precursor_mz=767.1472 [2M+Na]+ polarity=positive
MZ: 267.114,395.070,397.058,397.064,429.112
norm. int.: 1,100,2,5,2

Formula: C18H16N2O5S
Precursor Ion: C36H32N4NaO10S2+
Instrument: Bruker timsTOF Pro 2
Collision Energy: 20 eV
Ccs: 254.4
